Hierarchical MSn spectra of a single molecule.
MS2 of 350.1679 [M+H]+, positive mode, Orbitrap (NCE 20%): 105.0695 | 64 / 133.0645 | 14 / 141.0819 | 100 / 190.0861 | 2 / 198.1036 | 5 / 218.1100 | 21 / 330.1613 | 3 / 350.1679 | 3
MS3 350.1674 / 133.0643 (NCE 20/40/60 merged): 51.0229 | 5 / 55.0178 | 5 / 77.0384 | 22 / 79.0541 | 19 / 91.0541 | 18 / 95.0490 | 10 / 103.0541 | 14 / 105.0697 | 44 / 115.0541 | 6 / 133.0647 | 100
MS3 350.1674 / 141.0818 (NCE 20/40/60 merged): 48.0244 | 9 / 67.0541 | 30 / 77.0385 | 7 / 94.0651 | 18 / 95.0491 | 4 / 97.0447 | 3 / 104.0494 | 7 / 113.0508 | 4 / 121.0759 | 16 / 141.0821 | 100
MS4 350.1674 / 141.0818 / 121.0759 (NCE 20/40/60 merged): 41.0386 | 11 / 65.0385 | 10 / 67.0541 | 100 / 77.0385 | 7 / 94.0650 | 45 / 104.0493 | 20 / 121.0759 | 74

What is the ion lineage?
C18H22F2N3O2+, minus C9H13F2N3O gives C9H9O+
C18H22F2N3O2+, minus C11H12FNO2 gives C7H10FN2+, minus FH gives C7H9N2+
Q: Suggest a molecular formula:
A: C18H21F2N3O2
Q: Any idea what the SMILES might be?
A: O=C(CCc1ccccc1)NCc1nc(C2CCC(F)(F)CC2)no1
